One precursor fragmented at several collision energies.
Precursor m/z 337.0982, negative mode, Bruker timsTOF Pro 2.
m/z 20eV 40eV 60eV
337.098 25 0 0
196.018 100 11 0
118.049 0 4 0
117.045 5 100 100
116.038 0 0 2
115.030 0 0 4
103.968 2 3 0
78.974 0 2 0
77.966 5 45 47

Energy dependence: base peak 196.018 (C7H6N3O2S-) at low CE -> 117.045 (C7H5N2-) at high CE.
{"adduct": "[M-H]-", "formula": "C14H18N4O4S", "smiles": "CC1(CNC(=O)c2nc(S(N)(=O)=O)c3ccccn23)CCOC1"}
